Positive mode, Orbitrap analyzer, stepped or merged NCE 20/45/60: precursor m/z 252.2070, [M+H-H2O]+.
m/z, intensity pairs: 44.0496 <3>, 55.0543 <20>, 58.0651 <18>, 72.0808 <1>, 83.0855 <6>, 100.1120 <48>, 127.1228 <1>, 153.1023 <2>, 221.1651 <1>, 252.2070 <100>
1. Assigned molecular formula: C14H27N3O2
2. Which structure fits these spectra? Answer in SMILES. CCC(N)(CC)CNC(=O)C12CNCC1CCOC2
